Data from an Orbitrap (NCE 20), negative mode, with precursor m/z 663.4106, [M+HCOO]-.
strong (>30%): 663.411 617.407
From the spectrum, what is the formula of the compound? C36H58O8
Detected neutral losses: CH2O2 (formic acid from the adduct) to 617.407
Compound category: Prenol lipids
Top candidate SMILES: C1(C)(CO)C(OC2OC(C)C(O)C(O)C2O)CCC2(C)C1CCC1(C)C2C=CC23OCC4(CCC(C)(C)CC42)C(O)CC13C
